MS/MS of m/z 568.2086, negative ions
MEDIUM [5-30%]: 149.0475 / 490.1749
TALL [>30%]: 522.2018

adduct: [M+HCOO]-
formula: C31H29N3O5
neutral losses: CH2O2 (formic acid from the adduct) to 522.2018
groups: amide; lactam; phenol; methoxy; aniline nitrogen; benzene ring
smiles: O=C(C)Nc1ccc(OCc2cc(C3Nc4cccc(O)c4C(=O)N3Cc3ccccc3)ccc2OC)cc1
instrument: Orbitrap ID-X
collision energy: 20% (normalized)
